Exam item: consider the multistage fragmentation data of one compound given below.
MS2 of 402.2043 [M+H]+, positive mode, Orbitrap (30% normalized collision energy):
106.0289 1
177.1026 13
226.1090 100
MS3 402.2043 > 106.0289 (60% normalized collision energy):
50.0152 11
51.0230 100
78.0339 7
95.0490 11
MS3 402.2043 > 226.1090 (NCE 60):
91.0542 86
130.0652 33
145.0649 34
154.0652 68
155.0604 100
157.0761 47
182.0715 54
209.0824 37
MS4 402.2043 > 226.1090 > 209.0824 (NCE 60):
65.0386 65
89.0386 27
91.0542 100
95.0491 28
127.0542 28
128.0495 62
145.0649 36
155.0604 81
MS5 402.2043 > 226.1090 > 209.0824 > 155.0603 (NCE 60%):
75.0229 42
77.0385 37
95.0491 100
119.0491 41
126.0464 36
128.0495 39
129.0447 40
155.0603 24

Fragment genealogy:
C22H24N7O+ -(C16H20N6)-> C6H4NO+
C22H24N7O+ -(C10H12N2O)-> C12H12N5+ -(H3N)-> C12H9N4+ -(C2H2N2)-> C10H7N2+
{"formula": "C22H23N7O", "smiles": "Cc1ccc(-c2nn(C(C)(C)CNC(=O)c3ccncc3)c3ncnc(N)c23)cc1"}
